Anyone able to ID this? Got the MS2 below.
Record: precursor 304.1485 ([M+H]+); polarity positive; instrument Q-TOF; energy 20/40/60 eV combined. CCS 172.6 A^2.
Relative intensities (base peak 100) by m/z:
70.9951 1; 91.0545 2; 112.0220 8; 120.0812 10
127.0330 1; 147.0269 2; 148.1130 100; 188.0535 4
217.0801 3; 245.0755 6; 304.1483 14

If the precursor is [M+H]+, then M = 304.1485 - 1.0073 = 303.1412 Da.
29 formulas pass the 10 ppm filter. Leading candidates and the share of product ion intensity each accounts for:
C13H22FN3O2S -1.5 ppm, 89%
C16H21N3OS +2.3 ppm, 100%
C14H26NO2PS -3.2 ppm, 88%
C15H26ClNOS -3.8 ppm, 88%
C13H25N3OS2 -8.8 ppm, 89%
Most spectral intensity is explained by C16H21N3OS; it sits at +2.3 ppm with RDBE 8.
Peak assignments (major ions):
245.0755 C13H13N2OS+, loss of C3H9N
148.1130 C10H14N+, loss of C6H8N2OS
120.0812 C8H10N+, loss of C8H12N2OS
112.0220 C5H6NS+, loss of C11H16N2O
Substructures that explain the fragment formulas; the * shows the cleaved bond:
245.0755 *C(C(=O)NCc1csc(C)n1)c1ccccc1
148.1130 *C(c1ccccc1)N(C)CC
120.0812 *C(c1ccccc1)N(*)C
112.0220 *Cc1csc(C)n1
So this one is 2-[ethyl(methyl)amino]-N-[(2-methyl-1,3-thiazol-4-yl)methyl]-2-phenylacetamide, C16H21N3OS, with SMILES CCN(C)C(C(=O)NCc1csc(C)n1)c1ccccc1.
